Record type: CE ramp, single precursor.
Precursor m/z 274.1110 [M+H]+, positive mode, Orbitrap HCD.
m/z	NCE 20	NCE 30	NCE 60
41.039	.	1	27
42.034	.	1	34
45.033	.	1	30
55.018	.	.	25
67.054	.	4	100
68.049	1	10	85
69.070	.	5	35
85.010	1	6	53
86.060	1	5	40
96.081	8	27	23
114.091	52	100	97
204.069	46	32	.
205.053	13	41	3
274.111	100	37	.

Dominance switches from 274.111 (C12H20NO4S+) to 67.054 (C5H7+) across the collision energy range.
Which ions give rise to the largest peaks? 205.053 C8H13O4S+, 204.069 C8H14NO3S+, 114.091 C6H12NO+, 96.081 C6H10N+, 86.060 C4H8NO+, 85.010 C4H5S+, 69.070 C5H9+, 68.049 C4H6N+
Which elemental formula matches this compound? C12H19NO4S
Resolved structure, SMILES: O=C(C1CCCCS1(=O)=O)N1CCOCC12CC2
